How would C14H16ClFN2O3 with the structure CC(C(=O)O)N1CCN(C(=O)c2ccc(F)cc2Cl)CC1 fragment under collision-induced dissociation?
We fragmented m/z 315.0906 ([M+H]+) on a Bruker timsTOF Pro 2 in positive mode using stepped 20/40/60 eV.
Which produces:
- 156.987 (1.000)
- 315.091 (0.359)
- 128.991 (0.303)
- 269.086 (0.110)
- 108.984 (0.054)
- 272.050 (0.044)
- 113.108 (0.039)
- 226.044 (0.032)
Ion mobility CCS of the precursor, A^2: 171.6
